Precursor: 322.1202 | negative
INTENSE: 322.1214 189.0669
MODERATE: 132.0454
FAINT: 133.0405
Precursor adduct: [M-H]-. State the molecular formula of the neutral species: C18H17N3O3. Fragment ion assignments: 189.0669 C10H9N2O2-; 132.0454 C8H6NO-. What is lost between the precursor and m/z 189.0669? C8H7NO. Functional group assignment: amide; benzene ring; pyridine; furan. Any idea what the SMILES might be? CCC(=O)Nc1ccc(NC(=O)c2cc3nc(C)ccc3o2)cc1. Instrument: Bruker timsTOF Pro 2. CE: 20 eV. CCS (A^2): 188.0.
